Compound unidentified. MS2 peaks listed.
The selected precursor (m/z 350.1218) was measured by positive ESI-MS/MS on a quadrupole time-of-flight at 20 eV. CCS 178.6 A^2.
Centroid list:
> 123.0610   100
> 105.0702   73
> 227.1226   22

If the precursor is [M+H]+, then M = 350.1218 - 1.0073 = 349.1145 Da.
Accurate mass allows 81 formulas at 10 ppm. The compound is C18H20FNO3S (-0.8 ppm, 9 rings plus double bonds).
Interpretation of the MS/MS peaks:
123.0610 C8H8F+, loss of C10H13NO3S
105.0702 C8H9+, loss of C10H12FNO3S
Fragment-to-structure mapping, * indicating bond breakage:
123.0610 *Cc1ccc(C)c(F)c1
105.0702 *Cc1cccc(C)c1
Record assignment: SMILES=Cc1cccc(CS(=O)(=O)CC(=O)NCc2ccc(C)c(F)c2)c1; formula=C18H20FNO3S
